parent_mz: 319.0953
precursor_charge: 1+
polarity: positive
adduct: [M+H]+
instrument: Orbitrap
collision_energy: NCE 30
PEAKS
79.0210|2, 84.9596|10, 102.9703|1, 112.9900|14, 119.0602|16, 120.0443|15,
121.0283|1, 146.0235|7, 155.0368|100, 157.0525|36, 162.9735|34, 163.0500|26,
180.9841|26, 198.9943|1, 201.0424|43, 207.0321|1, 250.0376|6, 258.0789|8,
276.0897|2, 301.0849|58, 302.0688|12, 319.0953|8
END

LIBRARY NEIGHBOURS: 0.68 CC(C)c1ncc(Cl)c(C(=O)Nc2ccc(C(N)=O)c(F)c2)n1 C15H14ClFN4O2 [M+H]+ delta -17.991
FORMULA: C15H15ClN4O2
FRAGMENTS: 301.0849 C15H14ClN4O+; 157.0525 C7H10ClN2+; 155.0368 C7H8ClN2+
SMILES: CC(C)c1ncc(Cl)c(C(=O)Nc2ccc(C(N)=O)cc2)n1
